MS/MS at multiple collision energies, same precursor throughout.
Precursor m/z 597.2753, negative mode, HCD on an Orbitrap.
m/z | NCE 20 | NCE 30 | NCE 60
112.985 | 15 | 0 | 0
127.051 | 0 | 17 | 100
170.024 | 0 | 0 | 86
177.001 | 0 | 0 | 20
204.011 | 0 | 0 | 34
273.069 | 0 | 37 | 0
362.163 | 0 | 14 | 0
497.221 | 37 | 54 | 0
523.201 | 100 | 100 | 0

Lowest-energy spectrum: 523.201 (C27H31N4O5S-) on top. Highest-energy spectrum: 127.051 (C5H7N2O2-) on top.
adduct: [M-H]-
fragments: 523.201 C27H31N4O5S-, 497.221 C26H33N4O4S-, 273.069 C14H13N2O2S-, 127.051 C5H7N2O2-
formula: C31H42N4O6S
smiles: CC(C(=O)NC(C(=O)N1CCCC1c1nc(C(=O)c2cccc(O)c2)cs1)C1CCCCC1)N(C)C(=O)OC(C)(C)C
name: cIAP1 ligand 1
